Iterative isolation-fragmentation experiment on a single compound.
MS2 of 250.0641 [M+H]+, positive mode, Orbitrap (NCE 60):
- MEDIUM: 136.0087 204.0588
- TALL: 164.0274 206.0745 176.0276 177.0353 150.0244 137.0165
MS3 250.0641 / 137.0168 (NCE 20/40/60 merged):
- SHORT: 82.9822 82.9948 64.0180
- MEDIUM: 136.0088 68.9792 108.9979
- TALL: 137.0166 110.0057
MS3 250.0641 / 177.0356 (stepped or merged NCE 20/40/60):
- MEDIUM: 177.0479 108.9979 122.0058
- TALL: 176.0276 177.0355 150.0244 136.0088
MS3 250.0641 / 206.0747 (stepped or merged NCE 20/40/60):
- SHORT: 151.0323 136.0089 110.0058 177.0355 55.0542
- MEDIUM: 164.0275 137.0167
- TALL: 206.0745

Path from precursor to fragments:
C11H12N3O2S+, minus C5H7NO2 gives C6H5N2S+
C11H12N3O2S+, minus C3H5O2 gives C8H7N3S+
C11H12N3O2S+, minus CO2 gives C10H12N3S+
Formula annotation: C11H11N3O2S
SMILES: O=C(O)C1CCCN1c1ncnc2sccc12
